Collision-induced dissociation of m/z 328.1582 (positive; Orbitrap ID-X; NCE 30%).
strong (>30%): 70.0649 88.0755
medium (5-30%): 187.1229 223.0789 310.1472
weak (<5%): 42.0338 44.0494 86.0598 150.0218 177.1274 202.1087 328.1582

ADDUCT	[M+H]+
NEUTRAL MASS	327.1504
FORMULA	C16H25NO4S
PRECURSOR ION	C16H26NO4S+
NEUTRAL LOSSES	H2O (water) to 310.1472
SMILES	O=S(=O)(c1ccc(C2CCCCC2)cc1)N(CCO)CCO
